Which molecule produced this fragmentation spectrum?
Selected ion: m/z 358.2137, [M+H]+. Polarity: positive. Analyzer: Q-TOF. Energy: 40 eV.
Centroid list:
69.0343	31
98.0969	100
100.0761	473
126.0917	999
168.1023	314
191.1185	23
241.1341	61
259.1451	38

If [M+H]+ is correct, the neutral compound is 358.2137 - 1.0073 = 357.2064 Da.
Candidates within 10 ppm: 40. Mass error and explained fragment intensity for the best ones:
C20H27N3O3 +3.3 ppm, 99%
C14H28N7O2P +6.2 ppm, 99%
C13H24FN9O2 +7.6 ppm, 99%
Result: C20H27N3O3 (+3.3 ppm, RDBE 9). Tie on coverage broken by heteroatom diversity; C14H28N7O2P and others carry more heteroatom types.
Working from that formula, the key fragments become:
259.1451 C15H19N2O2+, loss of C5H9NO
241.1341 C15H17N2O+, loss of C5H11NO2
168.1023 C9H14NO2+, loss of C11H14N2O
126.0917 C7H12NO+, loss of C13H16N2O2
100.0761 C5H10NO+, loss of C15H18N2O2
98.0969 C6H12N+, loss of C14H16N2O3
69.0343 C4H5O+, loss of C16H23N3O2
Fragmentation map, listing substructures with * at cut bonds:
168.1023 *C(=O)CC(C)N1CCCCC1=O
126.0917 *C(C)N1CCCCC1=O
It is 3-(2-oxopiperidin-1-yl)-N-[3-(2-oxopiperidin-1-yl)phenyl]butanamide, C20H27N3O3; SMILES string CC(CC(=O)Nc1cccc(N2CCCCC2=O)c1)N1CCCCC1=O.
